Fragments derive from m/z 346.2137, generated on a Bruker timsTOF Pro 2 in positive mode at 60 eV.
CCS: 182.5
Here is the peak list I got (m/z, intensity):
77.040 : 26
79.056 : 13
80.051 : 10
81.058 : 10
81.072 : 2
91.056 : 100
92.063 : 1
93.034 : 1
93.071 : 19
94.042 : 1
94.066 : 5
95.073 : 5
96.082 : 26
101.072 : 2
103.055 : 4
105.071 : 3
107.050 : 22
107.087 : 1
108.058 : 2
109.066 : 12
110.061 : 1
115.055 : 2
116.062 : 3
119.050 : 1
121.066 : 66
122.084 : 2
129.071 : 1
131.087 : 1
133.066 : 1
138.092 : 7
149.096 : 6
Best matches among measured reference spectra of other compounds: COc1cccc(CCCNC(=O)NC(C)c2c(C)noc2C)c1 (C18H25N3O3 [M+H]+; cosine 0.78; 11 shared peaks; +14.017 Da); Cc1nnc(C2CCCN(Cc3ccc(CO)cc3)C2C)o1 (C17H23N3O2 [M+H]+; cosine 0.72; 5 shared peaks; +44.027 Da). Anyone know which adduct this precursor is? [M+H]+. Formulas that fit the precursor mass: C11H29ClFN7O2 (+2.6 ppm), C19H27N3O3 (+3.4 ppm), C17H24FN7 (-3.8 ppm), C14H25F2N7O (-7.1 ppm), C24H27NO (-8.2 ppm); 26 CHNOPSFCl formulas within 10 ppm. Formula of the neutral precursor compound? C19H27N3O3. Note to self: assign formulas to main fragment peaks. 121.066 C8H9O+, 109.066 C7H9O+, 107.050 C7H7O+, 96.082 C6H10N+, 93.071 C7H9+, 91.056 C7H7+, 79.056 C6H7+, 77.040 C6H5+. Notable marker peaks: 77.040 = phenyl. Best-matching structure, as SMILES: Cc1ccc(OCC(C)NC(=O)NC(C)Cc2c(C)noc2C)cc1.
